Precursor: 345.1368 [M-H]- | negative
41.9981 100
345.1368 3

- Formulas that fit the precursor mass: C17H19FN4O3 (-0.1 ppm), C15H21F3N4S (+0.5 ppm), C12H20ClFN8O (+2.3 ppm), C12H22F4N4OS (-2.8 ppm), C14H20F2N4O4 (-3.4 ppm); 38 CHNOPSFCl formulas within 5 ppm
- Predicted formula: C17H19FN4O3
- Single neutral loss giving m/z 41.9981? C16H18FN3O2
- Detected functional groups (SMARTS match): amide; aniline nitrogen; benzene ring; piperazine; pyrimidine; aryl fluoride
- Structure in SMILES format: CC1CN(c2cccc(F)c2)CCN1C(=O)c1cn(C)c(=O)[nH]c1=O
- Instrument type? Orbitrap ID-X
- CE: 30% (normalized)
